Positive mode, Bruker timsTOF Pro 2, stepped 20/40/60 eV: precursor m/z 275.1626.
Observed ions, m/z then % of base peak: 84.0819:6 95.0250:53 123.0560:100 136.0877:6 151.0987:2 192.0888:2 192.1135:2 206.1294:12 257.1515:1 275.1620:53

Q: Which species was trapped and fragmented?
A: [M+H]+
Q: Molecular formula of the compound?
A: C13H18N6O
Q: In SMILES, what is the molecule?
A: C(=O)(c1ccn(CC)n1)N1CCCCC1c1nnc[nH]1
